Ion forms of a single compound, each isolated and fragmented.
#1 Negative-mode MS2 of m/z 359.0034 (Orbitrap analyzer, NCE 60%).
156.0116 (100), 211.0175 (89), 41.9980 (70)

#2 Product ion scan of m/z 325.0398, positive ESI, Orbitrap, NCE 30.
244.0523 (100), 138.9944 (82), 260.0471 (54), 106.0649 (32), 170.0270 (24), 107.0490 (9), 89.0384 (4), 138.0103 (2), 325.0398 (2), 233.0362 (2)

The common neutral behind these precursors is 324.0340 from 359.0034 as [M+Cl]-; 324.0325 from 325.0398 as [M+H]+.
What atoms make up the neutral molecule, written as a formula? C14H13ClN2O3S
What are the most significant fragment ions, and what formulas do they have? from the [M+H]+ precursor, 244.0523 C14H11ClNO+, 170.0270 C7H8NO2S+, 138.9944 C7H4ClO+, 107.0490 C7H7O+, 106.0649 C7H8N+
Deduced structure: NS(=O)(=O)c1ccc(CNC(=O)c2ccccc2Cl)cc1
